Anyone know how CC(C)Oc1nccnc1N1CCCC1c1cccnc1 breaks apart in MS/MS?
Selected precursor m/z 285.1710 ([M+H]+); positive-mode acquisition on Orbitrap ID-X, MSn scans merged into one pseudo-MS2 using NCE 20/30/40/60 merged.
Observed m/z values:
80.049 (0.245) <C5H6N+>; 115.054 (0.162) <C9H7+>; 117.057 (0.284) <C8H7N+>; 130.065 (0.462) <C9H8N+>; 132.081 (1.000) <C9H10N+>; 164.082 (0.278) <C8H10N3O+>; 243.124 (0.554) <C13H15N4O+>; 285.171 (0.942) <C16H21N4O+>
